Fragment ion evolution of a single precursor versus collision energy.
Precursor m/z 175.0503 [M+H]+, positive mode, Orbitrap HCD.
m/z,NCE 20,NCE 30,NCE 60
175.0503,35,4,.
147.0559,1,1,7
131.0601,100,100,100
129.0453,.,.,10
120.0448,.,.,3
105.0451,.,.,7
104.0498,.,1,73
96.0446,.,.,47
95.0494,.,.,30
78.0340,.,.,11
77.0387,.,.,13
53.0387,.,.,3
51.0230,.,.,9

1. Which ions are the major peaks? 131.0601 C8H7N2+
2. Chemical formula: C9H6N2O2
3. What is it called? 1,7-NAPHTHYRIDINE-2-CARBOXYLIC ACID
4. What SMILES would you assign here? O=C(O)c1ccc2ccncc2n1
